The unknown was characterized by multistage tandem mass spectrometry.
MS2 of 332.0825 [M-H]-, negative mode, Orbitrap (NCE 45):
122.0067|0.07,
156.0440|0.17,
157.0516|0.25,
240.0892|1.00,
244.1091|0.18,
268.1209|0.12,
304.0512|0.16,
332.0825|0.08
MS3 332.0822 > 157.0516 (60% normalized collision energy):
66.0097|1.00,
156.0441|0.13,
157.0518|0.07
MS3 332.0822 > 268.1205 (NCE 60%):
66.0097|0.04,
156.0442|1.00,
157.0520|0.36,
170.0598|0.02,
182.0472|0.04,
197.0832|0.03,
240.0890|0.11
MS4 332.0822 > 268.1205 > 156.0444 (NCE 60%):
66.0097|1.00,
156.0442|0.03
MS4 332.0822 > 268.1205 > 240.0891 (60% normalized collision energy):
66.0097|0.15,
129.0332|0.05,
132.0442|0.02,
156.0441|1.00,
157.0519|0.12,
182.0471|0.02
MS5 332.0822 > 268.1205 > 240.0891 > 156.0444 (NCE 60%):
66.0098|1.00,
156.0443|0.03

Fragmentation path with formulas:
C14H14N5O3S- -(C6H9NO3S)-> C8H5N4-
C14H14N5O3S- -(O2S)-> C14H14N5O- -(C6H10NO)-> C8H4N4-
C14H14N5O3S- -(O2S)-> C14H14N5O- -(C2H4)-> C12H10N5O- -(C4H6NO)-> C8H4N4-
Formula: C14H15N5O3S
Smiles: CC1(NC(=O)c2ccc3c(c2)S(=O)(=O)Nc2ncnn2-3)CCC1
